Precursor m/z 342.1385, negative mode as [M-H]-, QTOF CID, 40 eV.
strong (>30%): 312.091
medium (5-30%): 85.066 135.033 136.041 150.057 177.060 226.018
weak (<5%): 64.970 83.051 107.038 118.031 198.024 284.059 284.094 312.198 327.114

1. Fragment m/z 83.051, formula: C5H7O-
2. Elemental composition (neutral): C16H25NO5S
3. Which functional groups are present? methoxy, aniline nitrogen, sulfonamide, benzene ring
4. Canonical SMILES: COc1cc(C)c(NS(=O)(=O)CCOCC2CCC2)cc1OC
